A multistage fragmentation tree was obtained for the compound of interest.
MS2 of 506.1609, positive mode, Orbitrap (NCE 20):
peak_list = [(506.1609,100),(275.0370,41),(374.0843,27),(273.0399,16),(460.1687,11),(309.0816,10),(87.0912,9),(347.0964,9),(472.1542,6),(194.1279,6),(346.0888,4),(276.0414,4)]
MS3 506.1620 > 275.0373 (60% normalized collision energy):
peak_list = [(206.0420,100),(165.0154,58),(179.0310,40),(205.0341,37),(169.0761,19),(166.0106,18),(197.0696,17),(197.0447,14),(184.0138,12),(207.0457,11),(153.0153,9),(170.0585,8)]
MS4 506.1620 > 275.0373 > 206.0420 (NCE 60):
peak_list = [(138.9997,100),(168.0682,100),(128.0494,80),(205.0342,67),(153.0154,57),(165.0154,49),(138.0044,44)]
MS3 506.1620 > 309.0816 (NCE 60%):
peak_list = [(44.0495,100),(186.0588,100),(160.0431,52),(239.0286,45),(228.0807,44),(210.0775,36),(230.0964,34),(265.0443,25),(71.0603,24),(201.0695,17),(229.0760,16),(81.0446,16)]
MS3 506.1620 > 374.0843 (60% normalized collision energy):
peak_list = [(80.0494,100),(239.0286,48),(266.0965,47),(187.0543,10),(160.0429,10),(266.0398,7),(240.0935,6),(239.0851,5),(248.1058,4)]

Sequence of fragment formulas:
C21H25FN7O5S+ -(C8H11N3O3)-> C13H14FN4O2S+
Ion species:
[M+H]+
Write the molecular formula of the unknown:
C21H24FN7O5S
Class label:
Benzene and substituted derivatives / Benzenesulfonyl compounds
Identify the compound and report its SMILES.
CC(C)c1noc(C2CCN(c3ncnc(Nc4ccc(S(C)(=O)=O)cc4F)c3[N+](=O)[O-])CC2)n1
